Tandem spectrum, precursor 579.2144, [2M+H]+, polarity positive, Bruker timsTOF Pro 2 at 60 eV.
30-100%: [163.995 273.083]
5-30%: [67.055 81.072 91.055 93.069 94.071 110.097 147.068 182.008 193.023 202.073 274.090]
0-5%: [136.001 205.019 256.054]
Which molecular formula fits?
C12H14F3N3O2
Key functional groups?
amide; primary amine; pyrrolidine; trifluoromethyl
Structure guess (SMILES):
C(=O)(c1coc(C(F)(F)F)n1)N1CC(N)C2(CCC2)C1
